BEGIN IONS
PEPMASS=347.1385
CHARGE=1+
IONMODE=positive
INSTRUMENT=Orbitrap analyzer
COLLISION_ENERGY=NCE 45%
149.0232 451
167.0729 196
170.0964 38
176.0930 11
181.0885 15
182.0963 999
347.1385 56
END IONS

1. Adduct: [M+H]+
2. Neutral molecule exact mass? 346.1317
3. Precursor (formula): C21H19N2O3+
4. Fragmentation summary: 182.0963 C13H12N+; 170.0964 C12H12N+; 167.0729 C12H9N+; 149.0232 C8H5O3+
5. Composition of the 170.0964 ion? C12H12N+
6. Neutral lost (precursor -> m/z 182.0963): C8H7NO3
7. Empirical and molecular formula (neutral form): C21H18N2O3
8. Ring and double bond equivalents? 14
9. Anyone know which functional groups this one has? amide, benzene ring, pyridine
10. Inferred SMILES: Cc1cccc(-c2ncccc2CNC(=O)c2ccc3c(c2)OCO3)c1
11. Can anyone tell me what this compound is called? N-{[2-(3-METHYLPHENYL)PYRIDIN-3-YL]METHYL}-2H-1,3-BENZODIOXOLE-5-CARBOXAMIDE
